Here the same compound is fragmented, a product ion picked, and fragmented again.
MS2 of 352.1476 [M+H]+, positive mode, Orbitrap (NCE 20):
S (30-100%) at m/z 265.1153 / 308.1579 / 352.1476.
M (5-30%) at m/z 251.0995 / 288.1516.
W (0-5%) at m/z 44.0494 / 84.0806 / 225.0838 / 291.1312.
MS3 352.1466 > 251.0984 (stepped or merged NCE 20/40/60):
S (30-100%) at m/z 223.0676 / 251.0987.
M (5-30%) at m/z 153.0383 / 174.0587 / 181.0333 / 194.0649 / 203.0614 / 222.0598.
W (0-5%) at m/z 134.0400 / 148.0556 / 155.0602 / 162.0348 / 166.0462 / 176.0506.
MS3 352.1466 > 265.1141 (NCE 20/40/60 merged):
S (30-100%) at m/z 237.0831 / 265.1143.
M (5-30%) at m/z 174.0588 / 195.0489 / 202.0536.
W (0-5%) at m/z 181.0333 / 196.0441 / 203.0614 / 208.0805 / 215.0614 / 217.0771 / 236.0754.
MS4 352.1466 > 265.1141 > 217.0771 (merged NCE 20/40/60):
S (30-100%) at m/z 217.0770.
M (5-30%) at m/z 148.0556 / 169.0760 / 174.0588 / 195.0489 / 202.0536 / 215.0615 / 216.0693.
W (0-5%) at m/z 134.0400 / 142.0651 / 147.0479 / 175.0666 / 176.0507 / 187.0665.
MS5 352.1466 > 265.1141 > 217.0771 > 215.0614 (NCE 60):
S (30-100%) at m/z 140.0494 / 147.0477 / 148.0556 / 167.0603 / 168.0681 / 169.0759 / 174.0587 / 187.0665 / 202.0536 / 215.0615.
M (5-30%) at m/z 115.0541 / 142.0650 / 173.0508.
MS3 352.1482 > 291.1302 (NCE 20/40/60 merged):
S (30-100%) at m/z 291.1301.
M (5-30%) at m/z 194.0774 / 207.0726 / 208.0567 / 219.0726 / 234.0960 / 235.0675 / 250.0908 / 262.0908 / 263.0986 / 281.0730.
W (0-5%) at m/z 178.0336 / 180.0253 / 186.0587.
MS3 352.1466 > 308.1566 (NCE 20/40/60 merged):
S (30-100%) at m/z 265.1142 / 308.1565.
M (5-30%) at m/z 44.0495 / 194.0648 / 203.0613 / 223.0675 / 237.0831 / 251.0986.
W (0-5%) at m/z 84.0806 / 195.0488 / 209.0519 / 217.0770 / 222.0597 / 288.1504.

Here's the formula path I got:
C17H20F2N3O3+ -(CH3NO2)-> C16H17F2N2O+
C17H20F2N3O3+ -(CO2)-> C16H20F2N3O+
Candidate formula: C17H19F2N3O3. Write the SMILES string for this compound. CCn1cc(C(=O)O)c(=O)c2cc(F)c(N3CCNC(C)C3)c(F)c21. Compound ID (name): lomefloxacin.
